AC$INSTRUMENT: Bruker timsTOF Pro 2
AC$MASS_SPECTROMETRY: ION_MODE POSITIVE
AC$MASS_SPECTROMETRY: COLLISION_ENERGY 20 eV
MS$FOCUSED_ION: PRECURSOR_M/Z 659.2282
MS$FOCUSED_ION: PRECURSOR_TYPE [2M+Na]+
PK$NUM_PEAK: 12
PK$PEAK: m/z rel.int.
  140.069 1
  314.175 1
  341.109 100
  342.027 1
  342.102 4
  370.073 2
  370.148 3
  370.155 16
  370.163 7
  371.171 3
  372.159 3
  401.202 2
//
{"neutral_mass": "318.1191", "formula": "C14H17F3N2O3", "smiles": "CC(C)NC(=O)CNC(=O)Cc1ccc(OC(F)(F)F)cc1"}
